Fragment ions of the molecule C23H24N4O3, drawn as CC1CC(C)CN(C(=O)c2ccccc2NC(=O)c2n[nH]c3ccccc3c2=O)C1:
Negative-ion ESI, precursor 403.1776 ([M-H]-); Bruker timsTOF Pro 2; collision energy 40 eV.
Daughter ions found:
117.0448 8 C7H5N2-
145.0406 100 C8H5N2O-
170.0360 5 C9H4N3O-
290.0593 6
403.1787 48 C23H23N4O3-
